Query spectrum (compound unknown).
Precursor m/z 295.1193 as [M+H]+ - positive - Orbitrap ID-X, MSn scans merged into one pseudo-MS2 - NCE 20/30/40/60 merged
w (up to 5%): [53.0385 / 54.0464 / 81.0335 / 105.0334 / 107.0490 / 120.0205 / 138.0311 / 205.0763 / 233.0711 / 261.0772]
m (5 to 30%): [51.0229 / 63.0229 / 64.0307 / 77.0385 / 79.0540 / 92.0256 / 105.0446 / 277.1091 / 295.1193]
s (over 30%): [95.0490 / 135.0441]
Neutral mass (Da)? 294.1117
Formula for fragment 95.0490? C6H7O+
Signature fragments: 135.0441 = methylenedioxybenzyl or methoxybenzoyl; 77.0385 = phenyl
Proposed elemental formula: C16H14N4O2
What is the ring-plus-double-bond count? 12
Functional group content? amide, methoxy, benzene ring, pyridine, pyrazole
Identify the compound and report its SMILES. [nH]1ncc(NC(=O)c2ccccc2OC)c1-c1ccccn1
